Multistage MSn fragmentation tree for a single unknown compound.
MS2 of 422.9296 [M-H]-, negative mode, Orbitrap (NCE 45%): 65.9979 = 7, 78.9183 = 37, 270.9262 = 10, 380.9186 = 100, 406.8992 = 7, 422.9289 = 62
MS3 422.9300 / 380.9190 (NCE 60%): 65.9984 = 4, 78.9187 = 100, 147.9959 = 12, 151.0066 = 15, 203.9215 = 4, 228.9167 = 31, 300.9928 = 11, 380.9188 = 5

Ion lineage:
C17H10BrCl2N2O2-, minus C2H2O gives C15H8BrCl2N2O-
formula	C17H11BrCl2N2O2
smiles	CC(=O)c1c(Nc2ccc(Cl)cc2)[nH]c2c(Br)ccc(Cl)c2c1=O
